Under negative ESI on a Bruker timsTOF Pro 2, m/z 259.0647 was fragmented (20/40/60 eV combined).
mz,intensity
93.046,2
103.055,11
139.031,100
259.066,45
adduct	[M-H]-
formula	C14H13ClN2O
smiles	CC(C(=O)Nc1cccnc1)c1ccc(Cl)cc1
name	2-(4-chlorophenyl)-N-(pyridin-3-yl)propanamide
